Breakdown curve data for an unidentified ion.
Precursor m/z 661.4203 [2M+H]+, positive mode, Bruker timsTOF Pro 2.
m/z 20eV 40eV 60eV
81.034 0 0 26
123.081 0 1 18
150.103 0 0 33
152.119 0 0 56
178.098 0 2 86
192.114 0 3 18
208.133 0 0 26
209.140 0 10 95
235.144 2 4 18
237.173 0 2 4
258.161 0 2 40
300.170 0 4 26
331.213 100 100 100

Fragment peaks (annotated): 331.213 C18H27N4O2+, 258.161 C15H20N3O+, 152.119 C8H14N3+, 150.103 C8H12N3+, 123.081 C8H11O+, 81.034 C5H5O+. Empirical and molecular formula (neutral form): C18H26N4O2. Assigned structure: c1(C2C(NC(C)CCc3ccco3)CC(=O)N2C)cnn(C)c1C. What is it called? (4R,5S)-5-(1,5-dimethyl-1H-pyrazol-4-yl)-4-{[4-(furan-2-yl)butan-2-yl]amino}-1-methylpyrrolidin-2-one.
